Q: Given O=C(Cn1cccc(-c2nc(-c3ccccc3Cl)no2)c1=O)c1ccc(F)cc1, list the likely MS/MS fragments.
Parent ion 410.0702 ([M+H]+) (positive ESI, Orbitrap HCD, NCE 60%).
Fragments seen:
# m/z	Intensität
109.045	100.0
133.045	53.7
123.024	36.8
162.071	30.3
276.067	11.5
137.040	10.9
135.060	5.6
140.034	4.6
153.042	2.9
135.031	2.3
122.024	2.0
